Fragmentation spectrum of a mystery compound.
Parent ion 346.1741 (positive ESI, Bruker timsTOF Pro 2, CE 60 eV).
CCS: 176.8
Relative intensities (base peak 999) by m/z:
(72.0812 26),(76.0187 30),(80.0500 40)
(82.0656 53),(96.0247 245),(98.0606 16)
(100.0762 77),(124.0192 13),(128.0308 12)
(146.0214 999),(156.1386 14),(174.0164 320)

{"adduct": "[M+H]+", "neutral_mass": "345.1664", "precursor_ion": "C16H23F3N3O2+", "fragments": "174.0164 C7H3F3NO+; 146.0214 C6H3F3N+; 100.0762 C5H10NO+; 82.0656 C5H8N+; 80.0500 C5H6N+", "diagnostic_ions": "100.0762 = methylene-morpholinium", "formula": "C16H22F3N3O2", "rdbe": "6", "groups": "amide; tertiary amine; pyridine; morpholine; trifluoromethyl", "smiles": "CC(C)CN1CCOC(CNC(=O)c2cccnc2C(F)(F)F)C1", "name": "N-{[4-(2-methylpropyl)morpholin-2-yl]methyl}-2-(trifluoromethyl)pyridine-3-carboxamide"}
